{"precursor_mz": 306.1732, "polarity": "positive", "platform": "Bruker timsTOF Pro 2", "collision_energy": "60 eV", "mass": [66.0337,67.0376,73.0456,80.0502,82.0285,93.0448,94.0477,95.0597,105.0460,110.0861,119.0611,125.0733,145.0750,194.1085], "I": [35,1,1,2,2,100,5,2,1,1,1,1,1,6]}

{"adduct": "[M+H]+", "formula": "C15H20FN5O", "smiles": "CN(Cc1ccon1)CC1CC(F)CN1Cc1cncnc1", "name": "{[(2S,4S)-4-fluoro-1-[(pyrimidin-5-yl)methyl]pyrrolidin-2-yl]methyl}(methyl)[(1,2-oxazol-3-yl)methyl]amine"}
